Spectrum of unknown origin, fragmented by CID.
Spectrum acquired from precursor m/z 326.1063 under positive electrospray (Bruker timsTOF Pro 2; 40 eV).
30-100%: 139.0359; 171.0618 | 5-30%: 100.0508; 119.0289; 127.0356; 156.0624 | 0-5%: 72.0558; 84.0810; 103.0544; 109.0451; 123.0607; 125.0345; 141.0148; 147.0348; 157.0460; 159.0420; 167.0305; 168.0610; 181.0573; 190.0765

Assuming [M+H]+, what neutral mass results? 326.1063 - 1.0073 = 325.0990 Da.
Accurate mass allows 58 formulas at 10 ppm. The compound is C13H13F2N5O3 (+1.2 ppm, 9 rings plus double bonds).
The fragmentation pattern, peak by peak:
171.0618 C9H9F2O+, loss of C4H5N5O2
168.0610 C9H8F2N+, loss of C4H6N4O3
156.0624 C8H8F2N+, loss of C5H6N4O3
139.0359 C8H5F2+, loss of C5H9N5O3
119.0289 C8H4F+, loss of C5H10FN5O3
Annotated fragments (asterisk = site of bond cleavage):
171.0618 *C(=O)C(*)(C)c1cc(F)ccc1F
156.0624 *NC(*)(C)c1cc(F)ccc1F
139.0359 *C(*)(C)c1cc(F)ccc1F
Spectrum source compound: COC(=O)C(C)(NC(=O)Cn1cnnn1)c1cc(F)ccc1F, C13H13F2N5O3.
